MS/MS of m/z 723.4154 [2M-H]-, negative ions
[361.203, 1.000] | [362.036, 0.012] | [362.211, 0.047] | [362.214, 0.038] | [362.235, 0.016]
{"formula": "C22H26N4O", "precursor_ion": "C44H51N8O2-", "fragments": "361.203 C22H25N4O-", "rdbe": "12", "instrument": "Bruker timsTOF Pro 2", "collision_energy": "20 eV", "ccs": "274.9"}
